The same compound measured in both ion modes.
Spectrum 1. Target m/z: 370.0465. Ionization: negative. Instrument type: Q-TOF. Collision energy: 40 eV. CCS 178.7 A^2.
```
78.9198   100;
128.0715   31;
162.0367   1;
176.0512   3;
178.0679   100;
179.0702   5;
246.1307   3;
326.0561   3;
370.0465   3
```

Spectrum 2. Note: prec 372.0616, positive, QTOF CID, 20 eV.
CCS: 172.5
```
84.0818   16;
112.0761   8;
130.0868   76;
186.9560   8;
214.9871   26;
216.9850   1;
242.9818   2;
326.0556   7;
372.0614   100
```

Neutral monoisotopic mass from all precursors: 371.0538 from 370.0465 as [M-H]-, 371.0543 from 372.0616 as [M+H]+.
1. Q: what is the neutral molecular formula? C16H19BrFNO3
2. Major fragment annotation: from the [M-H]- precursor, 326.0561 C15H18BrFNO-, 178.0679 C10H9FNO-, 176.0512 C10H7FNO-, 128.0715 C6H10NO2-, 78.9198 Br-
3. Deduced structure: CC(Cc1ccc(F)c(Br)c1)C(=O)N1CCC(C)(C(=O)O)C1
4. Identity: 1-[3-(3-bromo-4-fluorophenyl)-2-methylpropanoyl]-3-methylpyrrolidine-3-carboxylic acid
